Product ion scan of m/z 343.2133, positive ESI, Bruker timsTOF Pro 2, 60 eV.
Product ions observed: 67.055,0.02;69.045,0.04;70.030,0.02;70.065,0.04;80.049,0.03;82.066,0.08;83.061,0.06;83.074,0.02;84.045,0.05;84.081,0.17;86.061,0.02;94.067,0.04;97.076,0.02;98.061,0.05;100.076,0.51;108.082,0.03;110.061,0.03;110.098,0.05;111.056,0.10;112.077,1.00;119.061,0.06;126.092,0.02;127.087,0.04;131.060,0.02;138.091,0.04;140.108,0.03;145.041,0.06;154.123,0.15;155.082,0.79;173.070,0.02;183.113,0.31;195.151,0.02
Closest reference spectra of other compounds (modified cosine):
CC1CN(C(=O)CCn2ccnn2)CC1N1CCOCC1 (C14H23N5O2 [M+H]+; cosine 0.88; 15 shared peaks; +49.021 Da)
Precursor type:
[M+H]+
Give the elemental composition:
C19H26N4O2
Give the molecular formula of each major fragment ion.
183.113 C9H15N2O2+; 155.082 C7H11N2O2+; 112.077 C6H10NO+; 100.076 C5H10NO+; 84.081 C5H10N+
Anything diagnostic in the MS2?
100.076 = methylene-morpholinium; 70.065 = pyrrolinium (proline/pyrrolidine immonium)
Which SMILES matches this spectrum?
CC1CN(C(=O)CCn2cnc3ccccc32)CC1N1CCOCC1
